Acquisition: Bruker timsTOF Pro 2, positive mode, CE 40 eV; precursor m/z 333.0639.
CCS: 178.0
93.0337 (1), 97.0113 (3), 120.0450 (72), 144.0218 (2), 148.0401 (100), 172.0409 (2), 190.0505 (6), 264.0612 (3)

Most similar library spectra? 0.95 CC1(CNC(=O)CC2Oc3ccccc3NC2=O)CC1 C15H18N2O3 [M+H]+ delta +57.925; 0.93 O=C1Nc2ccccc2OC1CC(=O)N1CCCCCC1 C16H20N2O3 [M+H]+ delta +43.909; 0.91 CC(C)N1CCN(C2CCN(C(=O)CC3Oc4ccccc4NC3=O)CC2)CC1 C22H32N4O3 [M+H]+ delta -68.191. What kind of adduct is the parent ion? [M+H]+. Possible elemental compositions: C16H13ClN2O4 (+0.7 ppm), C12H11F3N4O2S (+3.4 ppm), C14H18ClFN2S2 (-5.3 ppm); 96 CHNOPSFCl formulas within 10 ppm. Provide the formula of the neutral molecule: C16H13ClN2O4. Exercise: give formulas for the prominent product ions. 190.0505 C10H8NO3+, 148.0401 C8H6NO2+, 120.0450 C7H6NO+. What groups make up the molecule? amide, lactam, phenol, benzene ring, aryl chloride. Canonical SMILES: O=C(CC1Oc2ccccc2NC1=O)Nc1ccc(O)c(Cl)c1.
